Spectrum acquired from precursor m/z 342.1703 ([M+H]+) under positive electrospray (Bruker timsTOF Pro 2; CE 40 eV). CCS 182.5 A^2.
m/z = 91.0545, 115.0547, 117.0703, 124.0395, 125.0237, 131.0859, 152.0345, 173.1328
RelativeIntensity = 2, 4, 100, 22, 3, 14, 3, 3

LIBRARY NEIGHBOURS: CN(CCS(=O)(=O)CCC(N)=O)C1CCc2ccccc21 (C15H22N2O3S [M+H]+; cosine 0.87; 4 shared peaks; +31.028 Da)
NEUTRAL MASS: 341.1627
FORMULA: C20H23NO4
PRECURSOR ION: C20H24NO4+
DIAGNOSTIC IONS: 91.0545 = benzyl/tropylium
SMILES: CC(C)C1CCc2ccccc2C1NC(=O)c1ccoc1CC(=O)O
